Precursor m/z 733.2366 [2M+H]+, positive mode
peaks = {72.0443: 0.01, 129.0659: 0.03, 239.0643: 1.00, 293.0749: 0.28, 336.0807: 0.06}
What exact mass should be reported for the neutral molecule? 366.1150
Which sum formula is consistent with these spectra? C19H18N4O2S
Top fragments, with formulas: 293.0749 C17H13N2OS+; 239.0643 C14H11N2S+
Compound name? 3-methyl-1-{3-[(4-phenylphthalazin-1-yl)sulfanyl]propanoyl}urea
Please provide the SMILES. CNC(=O)NC(=O)CCSc1nnc(-c2ccccc2)c2ccccc12
Which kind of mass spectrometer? Bruker timsTOF Pro 2
Energy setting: 60 eV
CCS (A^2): 258.6
